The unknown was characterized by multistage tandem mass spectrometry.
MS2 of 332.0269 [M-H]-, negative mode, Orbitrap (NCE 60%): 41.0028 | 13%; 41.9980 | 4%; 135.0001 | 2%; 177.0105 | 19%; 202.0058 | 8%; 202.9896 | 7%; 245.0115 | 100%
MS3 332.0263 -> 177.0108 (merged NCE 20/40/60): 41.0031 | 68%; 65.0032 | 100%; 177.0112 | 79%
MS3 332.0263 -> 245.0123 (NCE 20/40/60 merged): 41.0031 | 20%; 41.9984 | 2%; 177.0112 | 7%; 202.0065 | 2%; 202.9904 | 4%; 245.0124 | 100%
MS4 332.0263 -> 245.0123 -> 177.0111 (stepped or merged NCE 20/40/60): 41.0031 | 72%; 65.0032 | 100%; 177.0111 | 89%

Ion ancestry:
C15H11ClN3O2S- -(C5H5N3OS)-> C10H6ClO-
{"formula": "C15H12ClN3O2S", "smiles": "CCc1nnc(NC(=O)c2ccc(-c3ccccc3Cl)o2)s1"}
